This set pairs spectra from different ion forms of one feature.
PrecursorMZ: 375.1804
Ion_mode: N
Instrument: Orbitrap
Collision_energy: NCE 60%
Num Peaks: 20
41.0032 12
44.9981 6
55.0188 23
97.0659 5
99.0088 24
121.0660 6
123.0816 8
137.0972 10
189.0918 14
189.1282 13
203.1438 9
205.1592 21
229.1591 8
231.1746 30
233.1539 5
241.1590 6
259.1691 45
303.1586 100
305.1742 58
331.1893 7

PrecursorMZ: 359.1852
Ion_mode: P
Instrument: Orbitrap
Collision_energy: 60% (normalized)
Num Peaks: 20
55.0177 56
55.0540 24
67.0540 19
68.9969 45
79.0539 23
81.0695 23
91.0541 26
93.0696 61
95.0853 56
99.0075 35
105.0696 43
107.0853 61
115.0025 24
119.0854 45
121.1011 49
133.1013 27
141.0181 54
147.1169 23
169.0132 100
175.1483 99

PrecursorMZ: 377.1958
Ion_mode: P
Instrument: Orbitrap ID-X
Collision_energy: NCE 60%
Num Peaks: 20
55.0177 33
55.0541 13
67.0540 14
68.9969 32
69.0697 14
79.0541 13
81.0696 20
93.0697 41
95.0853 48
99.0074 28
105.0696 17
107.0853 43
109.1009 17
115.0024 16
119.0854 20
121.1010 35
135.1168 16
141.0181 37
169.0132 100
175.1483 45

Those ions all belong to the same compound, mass 376.1877 from 375.1804 as [M-H]-; 376.1885 from 359.1852 as [M+H-H2O]+; 376.1885 from 377.1958 as [M+H]+.
Formula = C21H28O6
Fragments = from the [M-H]- precursor, 305.1742 C18H25O4-; 303.1586 C18H23O4-; 259.1691 C17H23O2-; 231.1746 C16H23O-; 55.0188 C3H3O-
Smiles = CC12CCC3C(C)(C)C(O)CCC3(C)C1Cc1c(oc(C(=O)O)cc1=O)O2
